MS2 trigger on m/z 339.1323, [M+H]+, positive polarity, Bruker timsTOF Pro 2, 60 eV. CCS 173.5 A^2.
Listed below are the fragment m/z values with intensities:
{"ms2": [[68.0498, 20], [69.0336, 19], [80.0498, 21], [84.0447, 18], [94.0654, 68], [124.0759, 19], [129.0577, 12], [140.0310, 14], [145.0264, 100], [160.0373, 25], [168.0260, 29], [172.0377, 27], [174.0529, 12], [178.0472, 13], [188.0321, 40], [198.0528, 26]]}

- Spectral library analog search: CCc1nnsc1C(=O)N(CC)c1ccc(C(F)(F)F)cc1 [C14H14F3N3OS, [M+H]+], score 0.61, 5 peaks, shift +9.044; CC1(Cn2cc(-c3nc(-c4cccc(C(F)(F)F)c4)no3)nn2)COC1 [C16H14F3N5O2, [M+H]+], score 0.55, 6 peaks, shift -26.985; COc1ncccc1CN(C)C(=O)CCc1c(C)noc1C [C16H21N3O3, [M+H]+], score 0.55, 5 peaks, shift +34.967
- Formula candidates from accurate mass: C17H17F3N2O2 (+2.4 ppm), C16H22ClF3O2 (-3.0 ppm), C15H28ClO2PS (+4.2 ppm), C12H23F4O4P (-5.9 ppm); 71 CHNOPSFCl formulas within 10 ppm
- Deduce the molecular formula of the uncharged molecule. C17H17F3N2O2
- Exercise: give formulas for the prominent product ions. 188.0321 C8H5F3NO+, 172.0377 C8H5F3N+, 168.0260 C8H4F2NO+, 145.0264 C7H4F3+, 94.0654 C6H8N+
- Can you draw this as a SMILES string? CCN(C(=O)c1oc(C2CC2)nc1C)c1ccc(C(F)(F)F)cc1
